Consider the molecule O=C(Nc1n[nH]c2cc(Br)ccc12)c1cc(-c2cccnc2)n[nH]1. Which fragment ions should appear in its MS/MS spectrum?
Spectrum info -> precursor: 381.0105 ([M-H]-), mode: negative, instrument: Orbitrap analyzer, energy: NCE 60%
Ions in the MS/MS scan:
INTENSE (above 30% of base peak):
78.9180
MODERATE (5-30%):
235.9448, 209.9655
FAINT (below 5%):
144.0557, 105.0449
